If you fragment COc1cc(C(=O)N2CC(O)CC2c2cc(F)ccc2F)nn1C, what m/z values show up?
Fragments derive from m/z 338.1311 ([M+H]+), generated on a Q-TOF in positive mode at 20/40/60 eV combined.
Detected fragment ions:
above 30% of base peak: 139.0508
5-30%: 124.0272 198.0880 320.1214 338.1319
below 5%: 96.0321
Collision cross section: 175.6
